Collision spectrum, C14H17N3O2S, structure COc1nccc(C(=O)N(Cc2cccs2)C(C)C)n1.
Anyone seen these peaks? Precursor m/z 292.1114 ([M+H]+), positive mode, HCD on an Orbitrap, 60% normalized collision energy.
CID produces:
strong (>30%): 97.0109
medium (5-30%): 53.0387 111.0557
weak (<5%): 44.9795 68.0496
